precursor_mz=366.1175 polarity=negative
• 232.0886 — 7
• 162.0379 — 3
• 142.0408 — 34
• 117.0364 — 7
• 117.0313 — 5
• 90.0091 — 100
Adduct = [M-H]-
Formula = C19H15F2N5O
Smiles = N#Cc1cnn(-c2ccc(C(=O)NC(c3ccccc3)C(F)F)cc2)c1N
Instrument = Bruker timsTOF Pro 2
Collision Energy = 60 eV
Ccs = 193.8
